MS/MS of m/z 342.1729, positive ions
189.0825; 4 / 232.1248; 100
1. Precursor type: [M+H]+
2. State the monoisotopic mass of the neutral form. 341.1652
3. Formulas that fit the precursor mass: C20H24ClN3 (-0.7 ppm), C18H20FN5O (+1.3 ppm), C14H28FNO5S (-4.7 ppm), C15H26F3NO2S (+5.8 ppm), C15H30ClFNO2P (-8.9 ppm); 37 CHNOPSFCl formulas within 10 ppm
4. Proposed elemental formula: C18H20FN5O
5. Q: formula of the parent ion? C18H21FN5O+
6. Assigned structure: CN1CCN(Cc2ccc(C#N)c(F)c2)CC1c1nc(C2CC2)no1
7. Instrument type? Bruker timsTOF Pro 2
8. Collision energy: 20 eV
9. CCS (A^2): 181.9
